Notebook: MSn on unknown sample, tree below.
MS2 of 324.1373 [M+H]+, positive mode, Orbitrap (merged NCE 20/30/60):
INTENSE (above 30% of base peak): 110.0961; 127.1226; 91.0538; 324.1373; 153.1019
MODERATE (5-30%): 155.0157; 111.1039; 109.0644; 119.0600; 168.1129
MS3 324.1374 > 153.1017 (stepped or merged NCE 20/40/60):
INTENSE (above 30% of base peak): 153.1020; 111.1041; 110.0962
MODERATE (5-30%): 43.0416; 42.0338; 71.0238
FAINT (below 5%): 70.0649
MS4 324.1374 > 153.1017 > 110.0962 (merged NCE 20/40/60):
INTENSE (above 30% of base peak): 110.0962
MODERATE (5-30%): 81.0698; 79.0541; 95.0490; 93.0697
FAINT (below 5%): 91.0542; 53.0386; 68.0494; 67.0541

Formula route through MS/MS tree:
C15H22N3O3S+ -(C7H9NO2S)-> C8H13N2O+ -(CHNO)-> C7H12N+
Proposed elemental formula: C15H21N3O3S
Classification: Benzene and substituted derivatives / Benzenesulfonamides
Any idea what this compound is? gliclazide
2D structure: Cc1ccc(S(=O)(=O)NC(=O)NN2CC3CCCC3C2)cc1
